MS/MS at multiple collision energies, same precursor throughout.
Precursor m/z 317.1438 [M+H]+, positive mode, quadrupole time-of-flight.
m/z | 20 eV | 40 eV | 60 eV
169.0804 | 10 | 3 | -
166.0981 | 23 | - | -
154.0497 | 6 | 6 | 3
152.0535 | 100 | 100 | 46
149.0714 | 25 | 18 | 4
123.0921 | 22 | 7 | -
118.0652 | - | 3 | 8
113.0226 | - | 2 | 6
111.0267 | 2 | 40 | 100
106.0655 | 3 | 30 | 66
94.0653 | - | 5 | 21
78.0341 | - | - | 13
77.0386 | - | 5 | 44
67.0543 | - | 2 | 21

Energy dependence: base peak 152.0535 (C8H10NS+) at low CE -> 111.0267 (C6H7S+) at high CE.
{"fragments": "166.0981 C8H12N3O+, 152.0535 C8H10NS+, 149.0714 C8H9N2O+, 123.0921 C7H11N2+, 111.0267 C6H7S+, 106.0655 C7H8N+, 94.0653 C6H8N+, 78.0341 C5H4N+", "formula": "C16H20N4OS", "smiles": "Cc1nc2c(s1)C(NC(=O)NCCc1ccccn1)CCC2"}
